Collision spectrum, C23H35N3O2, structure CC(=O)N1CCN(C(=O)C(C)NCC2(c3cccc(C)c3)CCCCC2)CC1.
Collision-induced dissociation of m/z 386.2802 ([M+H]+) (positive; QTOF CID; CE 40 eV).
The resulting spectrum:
strong (>30%): 105.071
medium (5-30%): 95.086 129.103 200.140 230.191
weak (<5%): 77.039 79.055 81.070 87.092 119.087 187.148
